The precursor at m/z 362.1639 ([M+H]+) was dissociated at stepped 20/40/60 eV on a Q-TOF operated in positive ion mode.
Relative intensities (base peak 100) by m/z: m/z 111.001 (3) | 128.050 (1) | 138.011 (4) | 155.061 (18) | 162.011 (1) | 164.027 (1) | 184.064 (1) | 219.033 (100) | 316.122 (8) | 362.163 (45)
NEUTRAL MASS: 361.1557
PRECURSOR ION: C19H25ClN3O2+
FRAGMENTS: 316.122 C17H19ClN3O+, 219.033 C11H8ClN2O+, 155.061 C10H7N2+, 111.001 C6H4Cl+
NEUTRAL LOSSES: C2H6O (ethanol) to 316.122
FORMULA: C19H24ClN3O2
SMILES: CCOCC1CCCN(C(=O)c2nn(-c3ccccc3Cl)cc2C)C1
